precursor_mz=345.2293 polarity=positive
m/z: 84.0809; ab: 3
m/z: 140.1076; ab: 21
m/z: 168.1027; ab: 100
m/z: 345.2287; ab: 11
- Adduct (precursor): [M+H]+
- Possible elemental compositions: C19H28N4O2 (+2.3 ppm), C18H33ClN2O2 (-3.0 ppm), C18H32O6 (+6.2 ppm), C12H25FN10O (+6.8 ppm), C14H26F2N8 (-8.2 ppm); 22 CHNOPSFCl formulas within 10 ppm
- Which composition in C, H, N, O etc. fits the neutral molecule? C19H28N4O2
- Which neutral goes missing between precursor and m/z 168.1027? C10H15N3
- Telltale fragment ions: 84.0809 = tetrahydropyridinium (piperidine type)
- Molecular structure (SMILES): CCC(=O)N1CCCCC1C(=O)N1CCCN(c2ccccn2)CC1
- Instrument: Bruker timsTOF Pro 2
- Collision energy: 20 eV
- CCS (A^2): 175.1
